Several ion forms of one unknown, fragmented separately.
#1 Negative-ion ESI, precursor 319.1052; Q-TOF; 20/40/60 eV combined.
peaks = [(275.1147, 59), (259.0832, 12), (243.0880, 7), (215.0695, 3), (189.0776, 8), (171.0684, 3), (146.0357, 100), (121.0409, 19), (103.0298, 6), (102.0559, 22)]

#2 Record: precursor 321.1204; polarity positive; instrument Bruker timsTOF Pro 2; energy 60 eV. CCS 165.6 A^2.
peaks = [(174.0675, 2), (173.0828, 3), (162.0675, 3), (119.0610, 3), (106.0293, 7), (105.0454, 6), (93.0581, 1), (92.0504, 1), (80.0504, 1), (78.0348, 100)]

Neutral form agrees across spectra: 320.1125 from 319.1052 as [M-H]-, 320.1131 from 321.1204 as [M+H]+.
FORMULA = C14H16N4O5
FRAGMENTS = from the [M-H]- precursor, 275.1147 C13H15N4O3-, 259.0832 C12H11N4O3-, 189.0776 C9H9N4O-, 146.0357 C7H4N3O-, 102.0559 C4H8NO2-
SMILES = COC(C)(C(=O)O)C(=O)NCCc1noc(-c2ccccn2)n1
